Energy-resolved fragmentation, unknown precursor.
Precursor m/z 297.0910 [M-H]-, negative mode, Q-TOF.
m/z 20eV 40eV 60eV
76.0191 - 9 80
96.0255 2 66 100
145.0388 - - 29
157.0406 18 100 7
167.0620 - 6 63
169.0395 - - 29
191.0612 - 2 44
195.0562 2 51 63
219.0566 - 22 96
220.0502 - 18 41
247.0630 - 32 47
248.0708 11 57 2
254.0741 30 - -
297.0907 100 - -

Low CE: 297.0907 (C14H10FN6O-) most intense. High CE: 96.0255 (C5H3FN-) most intense.
Fragments: 195.0562 C12H7N2O-, 191.0612 C13H7N2-, 96.0255 C5H3FN-, 76.0191 C5H2N-
Formula: C14H11FN6O
Smiles: O=C(Nc1ccc(Cc2nnn[nH]2)cc1)c1ccncc1F
